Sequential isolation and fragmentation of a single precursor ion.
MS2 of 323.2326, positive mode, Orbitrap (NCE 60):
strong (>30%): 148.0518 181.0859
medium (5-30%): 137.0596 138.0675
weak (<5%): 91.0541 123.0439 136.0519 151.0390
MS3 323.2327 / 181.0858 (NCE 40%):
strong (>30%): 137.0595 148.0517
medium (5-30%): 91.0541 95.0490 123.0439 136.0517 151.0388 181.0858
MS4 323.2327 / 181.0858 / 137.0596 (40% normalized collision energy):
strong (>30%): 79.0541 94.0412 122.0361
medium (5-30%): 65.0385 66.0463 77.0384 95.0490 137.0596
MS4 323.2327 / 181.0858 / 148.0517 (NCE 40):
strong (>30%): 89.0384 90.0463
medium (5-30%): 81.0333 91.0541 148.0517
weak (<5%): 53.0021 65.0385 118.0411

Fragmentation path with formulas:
C18H31N2O3+, minus C8H18N2 gives C10H13O3+, minus C2H4O gives C8H9O2+
C18H31N2O3+, minus C8H18N2 gives C10H13O3+, minus CH5O gives C9H8O2+
Q: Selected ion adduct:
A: [M+H]+
Q: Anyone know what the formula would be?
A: C18H30N2O3
Q: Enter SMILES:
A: CCC(C)N1CCN(Cc2cc(OC)c(OC)c(OC)c2)CC1
